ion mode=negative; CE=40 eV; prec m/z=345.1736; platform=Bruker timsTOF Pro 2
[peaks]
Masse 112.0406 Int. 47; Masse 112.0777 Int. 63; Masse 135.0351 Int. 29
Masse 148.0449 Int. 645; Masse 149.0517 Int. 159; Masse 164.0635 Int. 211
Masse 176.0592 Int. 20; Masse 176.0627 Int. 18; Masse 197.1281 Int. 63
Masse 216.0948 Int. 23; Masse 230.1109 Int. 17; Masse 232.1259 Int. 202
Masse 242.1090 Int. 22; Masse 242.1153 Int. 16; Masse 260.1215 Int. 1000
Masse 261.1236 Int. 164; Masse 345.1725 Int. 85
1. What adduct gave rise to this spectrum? [M-H]-
2. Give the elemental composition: C18H23FN4O2
3. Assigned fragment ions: 260.1215 C14H15FN3O-; 232.1259 C13H15FN3-; 197.1281 C10H17N2O2-; 164.0635 C8H7FN3-; 148.0449 C8H5FN2-; 112.0777 C6H10NO-; 112.0406 C5H6NO2-
4. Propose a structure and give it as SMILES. O=C(NC1CC1)C(O)C1CCN(Cc2nc3c(F)cccc3[nH]2)CC1
